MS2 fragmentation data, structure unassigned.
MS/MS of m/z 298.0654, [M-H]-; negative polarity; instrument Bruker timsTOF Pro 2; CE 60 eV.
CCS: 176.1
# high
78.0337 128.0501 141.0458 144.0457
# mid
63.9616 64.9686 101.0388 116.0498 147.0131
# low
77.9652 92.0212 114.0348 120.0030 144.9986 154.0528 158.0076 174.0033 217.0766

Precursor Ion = C15H12N3O2S-
Formula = C15H13N3O2S
Groups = sulfonamide, benzene ring, pyridine
Smiles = O=S(=O)(NCc1cccnc1)c1cccc2cnccc12
